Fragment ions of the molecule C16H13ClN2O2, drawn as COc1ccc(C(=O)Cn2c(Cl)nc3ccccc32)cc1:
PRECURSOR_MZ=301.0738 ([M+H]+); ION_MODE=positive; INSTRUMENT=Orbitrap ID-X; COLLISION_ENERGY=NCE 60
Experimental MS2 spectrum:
Peak: 222.079, Intensity: 2 (C14H10N2O+) | Peak: 131.060, Intensity: 2 (C8H7N2+) | Peak: 121.064, Intensity: 100 (C8H9O+) | Peak: 105.044, Intensity: 3 | Peak: 95.049, Intensity: 6 (C6H7O+) | Peak: 91.054, Intensity: 8 (C7H7+) | Peak: 78.046, Intensity: 2 (C6H6+)
